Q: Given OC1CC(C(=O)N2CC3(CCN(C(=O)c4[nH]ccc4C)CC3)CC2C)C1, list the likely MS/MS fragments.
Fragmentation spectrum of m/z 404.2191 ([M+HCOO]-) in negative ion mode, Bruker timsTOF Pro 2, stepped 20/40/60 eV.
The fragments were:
(80.0500 37) = C5H6N- / (123.0564 124) = C6H7N2O- / (223.1813 20) = C13H23N2O- / (258.1592 22) = C15H20N3O- / (260.1778 75) = C15H22N3O- / (302.1896 46) = C17H24N3O2- / (314.1872 263) = C18H24N3O2- / (358.2142 999) = C20H28N3O3- / (359.2109 59).
CCS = 197.8
